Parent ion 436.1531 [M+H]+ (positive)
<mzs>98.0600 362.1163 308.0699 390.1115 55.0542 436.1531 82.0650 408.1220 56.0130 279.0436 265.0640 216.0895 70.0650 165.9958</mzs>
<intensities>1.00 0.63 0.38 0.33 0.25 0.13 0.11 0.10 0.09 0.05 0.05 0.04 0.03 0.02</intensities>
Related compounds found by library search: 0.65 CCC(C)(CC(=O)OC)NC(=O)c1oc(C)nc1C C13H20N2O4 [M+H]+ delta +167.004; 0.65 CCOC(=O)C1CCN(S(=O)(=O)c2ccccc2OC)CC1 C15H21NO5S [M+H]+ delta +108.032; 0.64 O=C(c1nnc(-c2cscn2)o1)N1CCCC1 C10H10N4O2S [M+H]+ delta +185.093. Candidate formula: C20H25N3O6S. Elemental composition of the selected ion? C20H26N3O6S+. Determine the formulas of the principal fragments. 390.1115 C18H20N3O5S+, 362.1163 C17H20N3O4S+, 308.0699 C13H14N3O4S+, 98.0600 C5H8NO+, 55.0542 C4H7+. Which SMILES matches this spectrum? CCOC(=O)C1CCN(S(=O)(=O)c2ccc3onc(C(=O)N4CCCC4)c3c2)CC1. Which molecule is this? ETHYL 1-{[3-(PYRROLIDINE-1-CARBONYL)-1,2-BENZOXAZOL-5-YL]SULFONYL}PIPERIDINE-4-CARBOXYLATE. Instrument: Orbitrap ID-X, MSn scans merged into one pseudo-MS2. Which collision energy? NCE 20/30/40/60 merged.
